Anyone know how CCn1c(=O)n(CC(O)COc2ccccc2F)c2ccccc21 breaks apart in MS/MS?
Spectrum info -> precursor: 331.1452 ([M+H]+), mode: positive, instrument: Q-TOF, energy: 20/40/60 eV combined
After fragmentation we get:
30-100% | 331.146 [C18H20FN2O3+] / 219.114 / 175.088 / 119.061
5-30% | 313.136 [C18H18FN2O2+] / 201.103 / 173.072 / 163.087 / 151.056 [C9H8FO+] / 147.056 / 135.056 / 130.066 / 123.061 [C8H8F+] / 103.055 / 77.040
0-5% | 147.092 / 145.077 / 134.050 / 131.067 / 92.050
Ion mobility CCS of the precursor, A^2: 172.4
